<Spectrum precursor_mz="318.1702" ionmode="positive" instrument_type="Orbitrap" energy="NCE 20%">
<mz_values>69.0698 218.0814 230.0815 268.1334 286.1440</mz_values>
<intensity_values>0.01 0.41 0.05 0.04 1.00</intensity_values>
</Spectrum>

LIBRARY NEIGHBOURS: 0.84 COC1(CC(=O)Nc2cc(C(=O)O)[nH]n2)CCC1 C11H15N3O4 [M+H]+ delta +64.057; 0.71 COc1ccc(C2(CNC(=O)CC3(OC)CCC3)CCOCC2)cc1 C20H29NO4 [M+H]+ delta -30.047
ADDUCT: [M+H]+
NEUTRAL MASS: 317.1627
FORMULA: C18H23NO4
FRAGMENTS: 286.1440 C17H20NO3+, 230.0815 C13H12NO3+, 218.0814 C12H12NO3+
NEUTRAL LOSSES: CH4O (methanol) to 286.1440
RDBE: 8
CLASS: Furopyridines
NP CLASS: Alkaloids > Anthranilic acid alkaloids
NAME: Haplophyllidine
SMILES: CC(C)=CCC1(OC)c2nc3occc3c(OC)c2CCC1O
